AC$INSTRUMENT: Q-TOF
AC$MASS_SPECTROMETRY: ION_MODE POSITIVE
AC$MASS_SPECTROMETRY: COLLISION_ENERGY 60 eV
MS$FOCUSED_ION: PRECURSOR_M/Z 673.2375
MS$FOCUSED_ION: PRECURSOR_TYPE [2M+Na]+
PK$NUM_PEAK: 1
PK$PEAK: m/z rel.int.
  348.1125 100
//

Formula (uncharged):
C15H17F2N3O3
